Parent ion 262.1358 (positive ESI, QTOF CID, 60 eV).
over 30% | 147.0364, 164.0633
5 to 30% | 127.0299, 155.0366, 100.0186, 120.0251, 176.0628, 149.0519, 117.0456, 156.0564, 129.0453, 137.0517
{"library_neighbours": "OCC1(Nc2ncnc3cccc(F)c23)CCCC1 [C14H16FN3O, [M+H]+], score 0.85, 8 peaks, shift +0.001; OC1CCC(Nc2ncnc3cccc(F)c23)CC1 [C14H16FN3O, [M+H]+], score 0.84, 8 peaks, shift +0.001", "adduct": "[M+H]+", "formula": "C14H16FN3O", "fragments": "176.0628 C9H7FN3+; 164.0633 C8H7FN3+; 147.0364 C8H4FN2+", "rdbe": "8", "groups": "benzene ring, pyrimidine, aryl fluoride", "smiles": "Fc1cccc2c(NCC3CCOCC3)ncnc12", "name": "8-fluoro-N-[(oxan-4-yl)methyl]quinazolin-4-amine"}
